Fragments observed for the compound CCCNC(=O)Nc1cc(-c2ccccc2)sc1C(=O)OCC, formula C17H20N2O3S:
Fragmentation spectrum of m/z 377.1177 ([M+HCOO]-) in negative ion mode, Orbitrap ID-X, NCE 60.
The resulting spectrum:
minor, below 5%: 133.0112, 160.0218, 172.0226 [C10H6NS-], 246.0585 [C13H12NO2S-] | intermediate, 5-30%: 173.0296 [C10H7NS-], 200.0167 [C11H6NOS-] | dominant, above 30% of base peak: 44.9977 [CHO2-], 174.0376 [C10H8NS-]
